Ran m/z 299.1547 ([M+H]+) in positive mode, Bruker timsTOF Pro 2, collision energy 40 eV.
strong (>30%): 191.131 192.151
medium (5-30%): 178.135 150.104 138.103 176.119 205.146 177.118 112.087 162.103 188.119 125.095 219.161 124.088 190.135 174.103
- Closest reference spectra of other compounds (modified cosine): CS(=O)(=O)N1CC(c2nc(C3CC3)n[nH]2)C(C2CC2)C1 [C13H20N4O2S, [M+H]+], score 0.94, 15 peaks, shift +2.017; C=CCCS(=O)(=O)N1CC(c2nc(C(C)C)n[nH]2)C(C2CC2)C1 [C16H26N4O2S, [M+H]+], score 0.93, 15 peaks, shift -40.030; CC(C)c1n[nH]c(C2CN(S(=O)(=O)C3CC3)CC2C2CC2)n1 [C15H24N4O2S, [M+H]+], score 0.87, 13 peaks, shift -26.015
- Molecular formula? C13H22N4O2S
- What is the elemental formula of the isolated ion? C13H23N4O2S+
- Top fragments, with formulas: 192.151 C11H18N3+; 191.131 C10H15N4+; 178.135 C10H16N3+
- What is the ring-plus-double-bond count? 5
- Contained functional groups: sulfonamide; pyrrolidine
- Propose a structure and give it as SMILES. CC(C)c1n[nH]c(C2CN(S(C)(=O)=O)CC2C2CC2)n1
